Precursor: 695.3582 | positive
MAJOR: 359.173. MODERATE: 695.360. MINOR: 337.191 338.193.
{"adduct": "[2M+Na]+", "formula": "C21H24N2O2", "rdbe": "11", "instrument": "Bruker timsTOF Pro 2", "collision_energy": "20 eV", "ccs": "269.4"}
